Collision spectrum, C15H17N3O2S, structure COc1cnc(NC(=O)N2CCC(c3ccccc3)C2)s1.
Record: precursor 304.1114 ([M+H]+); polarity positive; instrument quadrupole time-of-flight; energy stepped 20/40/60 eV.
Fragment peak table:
77.039 (0.02)[C6H5+] 89.006 (0.02) 91.055 (0.77)[C7H7+] 103.055 (0.04)[C8H7+] 105.034 (0.07)
113.989 (0.12)[C3H2N2OS+] 115.055 (0.10)[C9H7+] 116.063 (0.19)[C9H8+] 128.063 (0.04)[C10H8+] 129.071 (0.15)[C10H9+]
131.087 (1.00)[C10H11+] 141.984 (0.18)[C4H2N2O2S+] 146.098 (0.07)[C10H12N+] 148.113 (0.71)[C10H14N+] 157.008 (0.96)[C5H5N2O2S+]
174.093 (0.19)[C11H12NO+] 304.112 (0.80)[C15H18N3O2S+]
